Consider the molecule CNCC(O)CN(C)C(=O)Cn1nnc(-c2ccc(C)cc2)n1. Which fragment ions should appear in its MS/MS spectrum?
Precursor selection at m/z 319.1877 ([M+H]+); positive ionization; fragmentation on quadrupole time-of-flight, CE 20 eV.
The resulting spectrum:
DOMINANT (over 30%) at m/z 113.0712, 128.1187, 156.1138, 291.1820.
INTERMEDIATE (5 to 30%) at m/z 70.0652, 97.0764, 129.1028, 142.1105, 143.1181, 158.1284, 274.1549, 319.1876.
MINOR (up to 5%) at m/z 98.0602, 119.0497, 169.0439, 172.1126, 174.1247, 219.1494.
Ion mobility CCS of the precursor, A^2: 180.4
